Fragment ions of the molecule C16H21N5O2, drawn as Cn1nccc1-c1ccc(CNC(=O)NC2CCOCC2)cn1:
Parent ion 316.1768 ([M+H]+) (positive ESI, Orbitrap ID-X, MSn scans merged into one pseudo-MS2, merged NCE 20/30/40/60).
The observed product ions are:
pic 67.054 intensité 25 C5H7+
pic 85.065 intensité 59 C5H9O+
pic 92.049 intensité 28 C6H6N+
pic 102.091 intensité 123 C5H12NO+
pic 110.060 intensité 71 C6H8NO+
pic 120.044 intensité 64 C7H6NO+
pic 130.065 intensité 94
pic 131.060 intensité 43
pic 145.076 intensité 50
pic 158.071 intensité 71 C9H8N3+
pic 160.087 intensité 29 C9H10N3+
pic 165.066 intensité 27
pic 171.079 intensité 24 C10H9N3+
pic 172.087 intensité 126 C10H10N3+
pic 173.095 intensité 75 C10H11N3+
pic 174.066 intensité 179 C9H8N3O+
pic 187.074 intensité 33 C10H9N3O+
pic 188.082 intensité 42 C10H10N3O+
pic 215.093 intensité 1000 C11H11N4O+
pic 316.177 intensité 791 C16H22N5O2+
